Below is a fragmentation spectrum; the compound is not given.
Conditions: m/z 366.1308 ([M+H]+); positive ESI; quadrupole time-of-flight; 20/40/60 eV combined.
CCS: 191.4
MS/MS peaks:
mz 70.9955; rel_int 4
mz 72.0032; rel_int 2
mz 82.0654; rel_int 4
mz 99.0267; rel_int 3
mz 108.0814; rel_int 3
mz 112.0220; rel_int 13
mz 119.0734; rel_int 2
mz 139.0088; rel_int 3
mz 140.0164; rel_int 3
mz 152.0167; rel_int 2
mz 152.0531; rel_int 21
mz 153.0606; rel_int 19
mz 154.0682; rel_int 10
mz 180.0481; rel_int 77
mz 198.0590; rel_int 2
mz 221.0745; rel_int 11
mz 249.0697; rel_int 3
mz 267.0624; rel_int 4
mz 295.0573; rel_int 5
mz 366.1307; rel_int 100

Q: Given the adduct [M+H]+, what is the neutral mass? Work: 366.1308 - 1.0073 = 365.1235 Da.
99 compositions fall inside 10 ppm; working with C17H23N3O2S2 (+1.0 ppm; RDBE 8).
Fragments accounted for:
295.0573 C13H15N2O2S2+, loss of C4H9N
221.0745 C11H13N2OS+, loss of C6H11NOS
180.0481 C9H10NOS+, loss of C8H14N2OS
154.0682 C8H12NS+, loss of C9H12N2O2S
153.0606 C8H11NS+, loss of C9H13N2O2S
152.0531 C8H10NS+, loss of C9H14N2O2S
112.0220 C5H6NS+, loss of C12H18N2O2S
82.0654 C5H8N+, loss of C12H16N2O2S2
70.9955 C3H3S+, loss of C14H21N3O2S
These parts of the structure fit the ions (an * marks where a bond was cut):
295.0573 *C(=O)C1CSCN1C(=O)c1sc(CC2CC2)nc1C
180.0481 *C(=O)c1sc(CC2CC2)nc1C
154.0682 *c1sc(CC2CC2)nc1C
153.0606 *c1sc(CC2CC2)nc1C
Pretty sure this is Cc1nc(CC2CC2)sc1C(=O)N1CSCC1C(=O)N(C)C1CC1 - formula checks out as C17H23N3O2S2.
